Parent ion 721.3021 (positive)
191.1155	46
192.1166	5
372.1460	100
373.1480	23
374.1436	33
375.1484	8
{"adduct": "[2M+Na]+", "neutral_mass": "349.1557", "formula": "C18H24ClN3O2", "precursor_ion": "C36H48Cl2N6NaO4+", "fragments": "191.1155 C9H16N2NaO+", "groups": "amide, urea, benzene ring, pyrrolidine, aryl chloride", "smiles": "CC(NC(=O)N1CCC(C(=O)N2CCCC2)C1)c1ccc(Cl)cc1", "instrument": "Bruker timsTOF Pro 2", "collision_energy": "60 eV", "ccs": "257.4"}
